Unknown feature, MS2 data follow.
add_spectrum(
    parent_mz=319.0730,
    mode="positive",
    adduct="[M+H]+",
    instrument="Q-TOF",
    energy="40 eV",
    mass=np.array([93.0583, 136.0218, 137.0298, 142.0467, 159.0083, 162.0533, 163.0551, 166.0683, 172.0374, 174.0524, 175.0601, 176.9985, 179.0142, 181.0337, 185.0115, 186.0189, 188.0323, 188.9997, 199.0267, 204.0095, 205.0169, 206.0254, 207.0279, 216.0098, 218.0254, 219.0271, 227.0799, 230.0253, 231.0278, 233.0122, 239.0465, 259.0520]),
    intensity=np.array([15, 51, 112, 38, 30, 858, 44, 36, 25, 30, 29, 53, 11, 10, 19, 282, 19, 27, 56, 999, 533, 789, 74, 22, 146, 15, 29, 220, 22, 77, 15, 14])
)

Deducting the [M+H]+ adduct from the precursor gives 319.0730 - 1.0073 = 318.0657 Da.
Formula: C13H13F3N2O2S, +2.3 ppm, RDBE 7 (one of 81 candidates at 10 ppm).
Reading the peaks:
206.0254 C8H7F3NS+, loss of C5H7NO2
205.0169 C8H6F3NS+, loss of C5H8NO2
204.0095 C8H5F3NS+, loss of C5H9NO2
186.0189 C8H6F2NS+, loss of C5H8FNO2
162.0533 C7H7F3N+, loss of C6H7NO2S
Everything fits N-{2-[(2-cyanoethyl)sulfanyl]-5-(trifluoromethyl)phenyl}-2-methoxyacetamide, C13H13F3N2O2S, SMILES COCC(=O)Nc1cc(C(F)(F)F)ccc1SCCC#N.
